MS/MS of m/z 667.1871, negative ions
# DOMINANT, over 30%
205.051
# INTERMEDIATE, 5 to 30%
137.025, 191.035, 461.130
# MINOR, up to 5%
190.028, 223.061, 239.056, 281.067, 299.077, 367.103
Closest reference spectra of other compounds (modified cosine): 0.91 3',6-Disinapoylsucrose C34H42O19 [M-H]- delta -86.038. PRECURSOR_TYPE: [M-H]-. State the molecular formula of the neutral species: C30H36O17. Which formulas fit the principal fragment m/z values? 461.130 C19H25O13-, 239.056 C11H11O6-, 205.051 C11H9O4-, 191.035 C10H7O4-, 137.025 C7H5O3-. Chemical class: Cinnamic acids and derivatives. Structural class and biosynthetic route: Shikimates and Phenylpropanoids; Phenylpropanoids (C6-C3). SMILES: COc1cc(C=CC(=O)OC2C(O)C(CO)OC2(CO)OC2OC(COC(=O)c3ccc(O)cc3)C(O)C(O)C2O)cc(OC)c1O. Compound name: Tenuifoliside B. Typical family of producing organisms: Polygalaceae. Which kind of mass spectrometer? Orbitrap ID-X. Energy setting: 30% (normalized).
